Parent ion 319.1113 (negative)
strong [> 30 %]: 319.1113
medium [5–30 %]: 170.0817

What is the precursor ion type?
[M-H]-
Identify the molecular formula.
C16H20N2O3S
Which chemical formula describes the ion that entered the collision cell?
C16H19N2O3S-
Groups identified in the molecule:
methoxy; sulfonamide; benzene ring; pyridine
Write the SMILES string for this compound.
COc1ccc(C(C)(C)C)cc1S(=O)(=O)Nc1cccnc1
Instrument:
Orbitrap ID-X
CE:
NCE 20%
